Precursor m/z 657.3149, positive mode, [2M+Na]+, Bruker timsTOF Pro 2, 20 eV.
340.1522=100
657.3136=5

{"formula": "C18H23NO4", "fragments": "340.1522 C18H23NNaO4+"}
